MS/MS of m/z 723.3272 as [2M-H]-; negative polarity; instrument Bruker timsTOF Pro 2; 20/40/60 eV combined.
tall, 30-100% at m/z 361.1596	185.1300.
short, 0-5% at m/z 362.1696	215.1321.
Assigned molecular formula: C19H26N2O3S
What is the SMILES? CCN(CC(=O)O)C1CCN(C(=O)C2SCCc3ccccc32)CC1
